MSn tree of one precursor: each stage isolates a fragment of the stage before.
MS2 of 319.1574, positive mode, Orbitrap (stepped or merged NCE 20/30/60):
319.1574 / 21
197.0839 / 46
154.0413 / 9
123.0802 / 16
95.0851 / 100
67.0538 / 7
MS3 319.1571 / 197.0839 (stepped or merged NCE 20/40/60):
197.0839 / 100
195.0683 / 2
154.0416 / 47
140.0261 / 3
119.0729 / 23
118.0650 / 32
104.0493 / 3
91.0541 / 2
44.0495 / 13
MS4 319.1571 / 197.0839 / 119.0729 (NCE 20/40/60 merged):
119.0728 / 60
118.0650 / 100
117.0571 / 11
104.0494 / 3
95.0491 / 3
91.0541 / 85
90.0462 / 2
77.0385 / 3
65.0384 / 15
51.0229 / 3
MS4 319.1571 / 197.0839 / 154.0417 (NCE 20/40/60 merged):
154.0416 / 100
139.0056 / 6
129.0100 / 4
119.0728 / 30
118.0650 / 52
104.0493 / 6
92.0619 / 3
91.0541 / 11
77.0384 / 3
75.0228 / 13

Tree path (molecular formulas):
C18H24ClN2O+, minus C8H10O gives C10H14ClN2+, minus C2H5ClN gives C8H9N+
C18H24ClN2O+, minus C8H10O gives C10H14ClN2+, minus C2H5N gives C8H9ClN+
Q: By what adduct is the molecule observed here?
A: [M+H]+
Q: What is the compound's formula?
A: C18H23ClN2O
Q: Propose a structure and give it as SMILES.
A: C(=O)(C1CC2CCC1C2)N1CCN(c2cccc(Cl)c2)CC1
